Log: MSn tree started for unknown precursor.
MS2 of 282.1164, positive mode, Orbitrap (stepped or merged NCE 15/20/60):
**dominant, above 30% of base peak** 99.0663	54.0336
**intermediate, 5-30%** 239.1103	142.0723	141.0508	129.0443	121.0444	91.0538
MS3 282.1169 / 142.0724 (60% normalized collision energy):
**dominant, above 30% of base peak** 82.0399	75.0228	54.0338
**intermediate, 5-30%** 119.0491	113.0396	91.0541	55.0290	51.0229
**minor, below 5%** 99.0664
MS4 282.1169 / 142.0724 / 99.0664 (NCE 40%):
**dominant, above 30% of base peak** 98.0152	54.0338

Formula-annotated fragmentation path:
C12H14F2N5O+, minus C8H6F2 gives C4H8N5O+, minus CHNO gives C3H7N4+
1. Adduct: [M+H]+
2. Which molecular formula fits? C12H13F2N5O
3. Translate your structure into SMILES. CC(c1ccc(F)c(F)c1)n1cc(CNC(N)=O)nn1
4. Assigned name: ({1-[1-(3,4-difluorophenyl)ethyl]-1H-1,2,3-triazol-4-yl}methyl)urea
